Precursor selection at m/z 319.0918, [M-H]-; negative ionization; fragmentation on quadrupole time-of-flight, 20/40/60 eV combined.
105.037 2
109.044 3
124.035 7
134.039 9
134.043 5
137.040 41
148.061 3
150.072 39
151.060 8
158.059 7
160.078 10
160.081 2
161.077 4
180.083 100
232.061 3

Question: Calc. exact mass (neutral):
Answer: 320.0995
Question: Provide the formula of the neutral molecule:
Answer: C16H17FN2O2S
Question: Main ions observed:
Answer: 180.083 C10H11FNO-; 150.072 C9H9FN-; 134.039 C8H5FN-
Question: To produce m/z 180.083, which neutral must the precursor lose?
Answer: C6H5NOS
Question: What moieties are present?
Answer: urea, benzene ring, morpholine, thiophene, aryl fluoride
Question: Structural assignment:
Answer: O=C(NCc1cccs1)N1CCOC(c2cccc(F)c2)C1
